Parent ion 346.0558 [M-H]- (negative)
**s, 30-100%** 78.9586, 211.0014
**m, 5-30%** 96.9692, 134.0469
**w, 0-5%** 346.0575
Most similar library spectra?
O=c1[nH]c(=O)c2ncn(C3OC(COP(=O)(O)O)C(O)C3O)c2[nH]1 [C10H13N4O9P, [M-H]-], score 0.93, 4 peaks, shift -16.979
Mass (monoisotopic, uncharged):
347.0631
Possible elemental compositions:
C10H14N5O7P (0.0 ppm), C7H10ClF4N9O (-0.6 ppm), C11H13F4NO7 (+0.8 ppm), C12H9N7O6 (+4.7 ppm); 50 CHNOPSFCl formulas within 5 ppm
What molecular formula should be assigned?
C10H14N5O7P
Label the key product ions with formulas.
211.0014 C5H8O7P-; 134.0469 C5H4N5-; 78.9586 O3P-
Class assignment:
Ribonucleoside 3'-phosphates
What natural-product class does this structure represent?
Carbohydrates / Nucleosides
SMILES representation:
Nc1ncnc2c1ncn2C1OC(CO)C(OP(=O)(O)O)C1O
Name:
3'-Adenylic acid
Source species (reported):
Homo sapiens, Escherichia coli
Instrument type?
Orbitrap ID-X
Energy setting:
NCE 30
